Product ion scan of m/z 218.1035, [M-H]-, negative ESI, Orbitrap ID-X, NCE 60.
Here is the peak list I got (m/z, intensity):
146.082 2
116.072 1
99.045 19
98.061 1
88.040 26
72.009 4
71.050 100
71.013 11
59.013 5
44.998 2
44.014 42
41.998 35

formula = C9H17NO5
class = Organic oxygen compounds > Organooxygen compounds > Alcohols and polyols
np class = Amino acids and Peptides / Small peptides
smiles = CC(C)(CO)C(O)C(=O)NCCC(=O)O
name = pantothenic acid
